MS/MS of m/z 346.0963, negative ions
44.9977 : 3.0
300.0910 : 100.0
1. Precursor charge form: [M+HCOO]-
2. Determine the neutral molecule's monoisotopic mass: 301.0982
3. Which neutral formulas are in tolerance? C16H16ClN3O (-0.3 ppm), C8H18Cl2FN7 (-1.3 ppm), C11H13F2N5O3 (-1.8 ppm), C14H20FNOS2 (+3.5 ppm), C9H13ClFN9 (+4.8 ppm); 16 CHNOPSFCl formulas within 5 ppm
4. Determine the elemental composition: C16H16ClN3O
5. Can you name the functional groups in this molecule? alcohol; benzene ring; imidazole; aryl chloride
6. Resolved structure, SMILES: OCCNc1nc2ccccc2n1Cc1cccc(Cl)c1
7. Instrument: Orbitrap ID-X
8. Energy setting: 15% (normalized)
